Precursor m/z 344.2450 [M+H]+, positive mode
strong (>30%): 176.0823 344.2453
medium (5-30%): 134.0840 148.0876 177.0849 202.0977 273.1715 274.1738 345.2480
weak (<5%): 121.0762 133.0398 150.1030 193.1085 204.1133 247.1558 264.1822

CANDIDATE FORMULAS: C19H29N5O (+1.5 ppm), C14H29F4N5 (+5.3 ppm), C18H33NO5 (+5.4 ppm); 12 CHNOPSFCl formulas within 10 ppm
FORMULA: C19H29N5O
FRAGMENTS: 273.1715 C15H21N4O+, 204.1133 C11H14N3O+, 202.0977 C11H12N3O+, 193.1085 C9H13N4O+, 176.0823 C9H10N3O+, 150.1030 C8H12N3+, 148.0876 C8H10N3+, 134.0840 C8H10N2+
SMILES: CCN1CCN(c2cc(CNC(=O)NC3C=CCCC3)ccn2)CC1
INSTRUMENT: Bruker timsTOF Pro 2
COLLISION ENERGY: 20/40/60 eV combined
CCS: 194.5
